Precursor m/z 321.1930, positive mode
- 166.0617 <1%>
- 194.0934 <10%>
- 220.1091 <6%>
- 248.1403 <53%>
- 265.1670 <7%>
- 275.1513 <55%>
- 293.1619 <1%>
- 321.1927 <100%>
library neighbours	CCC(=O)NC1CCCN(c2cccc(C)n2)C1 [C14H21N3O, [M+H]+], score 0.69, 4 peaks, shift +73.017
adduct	[M+H]+
neutral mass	320.1848
formula	C16H24N4O3
neutral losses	C2H6O (ethanol) to 275.1513
smiles	CCOC(=O)c1cnc(N2CCC(NC(=O)CC)CC2)nc1C
instrument	Bruker timsTOF Pro 2
collision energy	20 eV
ccs	178.8
